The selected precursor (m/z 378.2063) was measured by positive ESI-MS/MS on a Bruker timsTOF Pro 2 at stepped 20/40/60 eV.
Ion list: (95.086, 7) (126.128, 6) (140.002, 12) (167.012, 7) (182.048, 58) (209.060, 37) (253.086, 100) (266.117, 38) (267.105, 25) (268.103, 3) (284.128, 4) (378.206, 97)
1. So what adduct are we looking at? [M+H]+
2. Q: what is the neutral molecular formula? C19H28ClN5O
3. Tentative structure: C1CCCCC12CN(C)CCN2C(=O)c1nc(N2CCCC2)ncc1Cl
4. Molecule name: 1-[5-chloro-2-(pyrrolidin-1-yl)pyrimidine-4-carbonyl]-4-methyl-1,4-diazaspiro[5.5]undecane
